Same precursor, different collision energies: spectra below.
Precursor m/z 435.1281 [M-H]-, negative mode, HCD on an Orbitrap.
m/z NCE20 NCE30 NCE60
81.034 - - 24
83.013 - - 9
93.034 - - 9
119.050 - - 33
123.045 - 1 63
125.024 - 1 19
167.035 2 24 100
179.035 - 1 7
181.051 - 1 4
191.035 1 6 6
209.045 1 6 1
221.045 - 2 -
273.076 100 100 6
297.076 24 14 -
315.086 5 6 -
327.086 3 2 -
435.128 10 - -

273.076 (C15H13O5-) dominates at low energy and 167.035 (C8H7O4-) at high energy.
1. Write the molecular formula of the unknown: C21H24O10
2. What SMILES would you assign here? O=C(CCc1ccc(O)cc1)c1c(O)cc(OC2OC(CO)C(O)C(O)C2O)cc1O
3. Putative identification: Trilobatin
4. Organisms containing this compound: Lithocarpus polystachyus, Lithocarpus litseifolius, Lithocarpus pachyphyllus, Balanophora tobiracola, among others
